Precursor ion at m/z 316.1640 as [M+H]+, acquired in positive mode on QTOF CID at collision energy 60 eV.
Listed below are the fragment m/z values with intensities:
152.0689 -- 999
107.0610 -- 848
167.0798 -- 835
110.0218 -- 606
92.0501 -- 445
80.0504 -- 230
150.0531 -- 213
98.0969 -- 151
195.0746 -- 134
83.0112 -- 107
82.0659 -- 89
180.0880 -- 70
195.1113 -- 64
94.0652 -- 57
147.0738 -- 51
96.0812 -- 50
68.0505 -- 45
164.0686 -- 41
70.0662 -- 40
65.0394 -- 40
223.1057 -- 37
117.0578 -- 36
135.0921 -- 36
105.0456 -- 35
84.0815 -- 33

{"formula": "C15H20F3N3O", "rdbe": "6", "smiles": "CCN(Cc1ccccn1)C1CCCN(CC(F)(F)F)C1=O"}
